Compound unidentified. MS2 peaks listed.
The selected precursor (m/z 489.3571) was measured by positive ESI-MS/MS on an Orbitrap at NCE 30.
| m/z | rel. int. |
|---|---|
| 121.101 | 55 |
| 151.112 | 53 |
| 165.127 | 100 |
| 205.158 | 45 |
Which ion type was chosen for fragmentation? [M+H-H2O]+. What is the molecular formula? C30H50O6. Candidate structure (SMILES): CC1CC(C(O)C(C)(C)O)OC2CC3(C)C4(C)CCC5C(C)(C)C(=O)CCC5(C)C4CCC3(O)C12O.
